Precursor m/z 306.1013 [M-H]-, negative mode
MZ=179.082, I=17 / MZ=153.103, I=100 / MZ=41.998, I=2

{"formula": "C15H18ClN3O2", "fragments": "179.082 C9H11N2O2-, 153.103 C8H13N2O-", "smiles": "O=C(NNC(=O)C1C2CCCCC21)Nc1ccc(Cl)cc1", "name": "2-(bicyclo[4.1.0]hept-7-ylcarbonyl)-N-(4-chlorophenyl)hydrazinecarboxamide", "instrument": "Orbitrap ID-X", "collision_energy": "30% (normalized)"}
